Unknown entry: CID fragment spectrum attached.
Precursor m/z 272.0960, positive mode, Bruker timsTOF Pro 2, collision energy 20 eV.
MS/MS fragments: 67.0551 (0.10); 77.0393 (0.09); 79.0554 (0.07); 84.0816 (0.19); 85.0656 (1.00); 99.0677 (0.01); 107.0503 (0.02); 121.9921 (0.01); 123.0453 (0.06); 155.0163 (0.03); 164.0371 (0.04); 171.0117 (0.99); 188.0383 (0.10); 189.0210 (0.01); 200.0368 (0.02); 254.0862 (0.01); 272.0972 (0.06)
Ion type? [M+H]+
Write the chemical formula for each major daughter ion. 188.0383 C7H10NO3S+, 171.0117 C7H7O3S+, 85.0656 C5H9O+, 84.0816 C5H10N+, 67.0551 C5H7+
Peaks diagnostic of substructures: 77.0393 = phenyl
Assigned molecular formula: C12H17NO4S
Top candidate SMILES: COc1ccccc1S(=O)(=O)NC1CCCOC1
